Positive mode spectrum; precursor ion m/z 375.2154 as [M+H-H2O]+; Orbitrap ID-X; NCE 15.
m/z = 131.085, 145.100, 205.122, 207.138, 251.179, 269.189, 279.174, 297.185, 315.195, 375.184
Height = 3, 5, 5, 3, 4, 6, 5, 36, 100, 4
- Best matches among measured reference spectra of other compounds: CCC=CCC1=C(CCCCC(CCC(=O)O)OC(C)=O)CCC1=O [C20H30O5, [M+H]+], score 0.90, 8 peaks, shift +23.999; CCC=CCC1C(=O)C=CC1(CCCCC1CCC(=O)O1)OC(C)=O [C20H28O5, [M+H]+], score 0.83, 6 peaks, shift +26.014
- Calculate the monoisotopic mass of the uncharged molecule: 392.2199
- Neutral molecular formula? C22H32O6
- Label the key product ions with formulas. 315.195 C20H27O3+; 297.185 C20H25O2+; 269.189 C19H25O+
- Chemical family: Lipids and lipid-like molecules / Prenol lipids
- Identify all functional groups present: ester; lactone; alcohol
- Suggested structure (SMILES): CC(=O)OCC12CCC(C)C(C)(CCC3=CC(=O)OC3)C1CC(O)C=C2CO
- State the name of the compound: Blinin
